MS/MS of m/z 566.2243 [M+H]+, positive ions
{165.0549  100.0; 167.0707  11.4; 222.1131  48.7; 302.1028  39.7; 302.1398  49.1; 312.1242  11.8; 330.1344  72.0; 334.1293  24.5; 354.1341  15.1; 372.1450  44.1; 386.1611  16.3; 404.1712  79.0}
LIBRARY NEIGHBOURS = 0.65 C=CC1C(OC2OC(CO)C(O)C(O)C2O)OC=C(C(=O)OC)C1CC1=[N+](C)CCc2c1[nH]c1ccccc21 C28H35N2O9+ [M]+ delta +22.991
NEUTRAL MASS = 565.2159
FORMULA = C27H35NO12
CLASS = Prenol lipids / Terpene glycosides
SMILES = C(C)(=O)N1CCc2cc(O)c(O)cc2C1CC1C(C(=O)OC)=COC(OC2OC(CO)C(O)C(O)C2O)C1C=C
NAME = Ipecoside
REPORTED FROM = Carapichea ipecacuanha, Psychotria borucana
INSTRUMENT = Orbitrap ID-X
COLLISION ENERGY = NCE 20
